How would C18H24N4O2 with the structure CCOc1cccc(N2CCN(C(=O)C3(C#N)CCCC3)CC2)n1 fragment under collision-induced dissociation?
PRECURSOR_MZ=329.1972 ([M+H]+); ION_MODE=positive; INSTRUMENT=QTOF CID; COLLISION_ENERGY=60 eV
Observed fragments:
n|Peak m/z|height|Annotation
1|94.030|512|C5H4NO+
2|94.066|244|C6H8N+
3|111.056|233|C5H7N2O+
4|119.061|141|C7H7N2+
5|123.057|741|C6H7N2O+
6|135.056|425|C7H7N2O+
7|137.072|999|C7H9N2O+
8|149.072|300|C8H9N2O+
9|163.088|129|C9H11N2O+
10|164.083|155|C8H10N3O+
11|165.103|393|C9H13N2O+
12|191.119|150|C11H15N2O+
Collision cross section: 177.2
